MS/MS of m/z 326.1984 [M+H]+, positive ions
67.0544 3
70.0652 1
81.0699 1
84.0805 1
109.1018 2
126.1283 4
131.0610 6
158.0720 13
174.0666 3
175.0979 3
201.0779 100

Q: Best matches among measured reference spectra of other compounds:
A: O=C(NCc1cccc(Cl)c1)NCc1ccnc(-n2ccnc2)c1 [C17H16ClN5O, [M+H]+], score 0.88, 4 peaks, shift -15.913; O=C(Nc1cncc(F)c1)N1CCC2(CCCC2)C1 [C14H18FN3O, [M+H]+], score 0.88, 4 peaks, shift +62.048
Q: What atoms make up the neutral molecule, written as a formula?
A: C18H23N5O
Q: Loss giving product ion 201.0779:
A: C8H15N
Q: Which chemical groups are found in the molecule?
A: urea, benzene ring
Q: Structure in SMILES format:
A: O=C(NCc1cccc(-n2cncn2)c1)NCC(C1CC1)C1CC1
Q: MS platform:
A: Bruker timsTOF Pro 2
Q: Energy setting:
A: 40 eV
Q: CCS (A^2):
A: 180.7
